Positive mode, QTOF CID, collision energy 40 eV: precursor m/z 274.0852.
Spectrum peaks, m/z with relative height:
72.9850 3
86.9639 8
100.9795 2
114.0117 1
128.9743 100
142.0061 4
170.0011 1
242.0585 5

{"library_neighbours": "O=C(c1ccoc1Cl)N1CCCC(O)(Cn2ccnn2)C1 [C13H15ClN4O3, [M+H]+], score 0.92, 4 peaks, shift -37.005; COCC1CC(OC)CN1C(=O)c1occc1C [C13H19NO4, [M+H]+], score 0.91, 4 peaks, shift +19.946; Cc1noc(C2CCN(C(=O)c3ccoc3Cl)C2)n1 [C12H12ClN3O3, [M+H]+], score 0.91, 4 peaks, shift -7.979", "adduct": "[M+H]+", "neutral_mass": "273.0768", "formula": "C12H16ClNO4", "rdbe": "5", "smiles": "COCC1CC(OC)CN1C(=O)c1ccoc1Cl"}
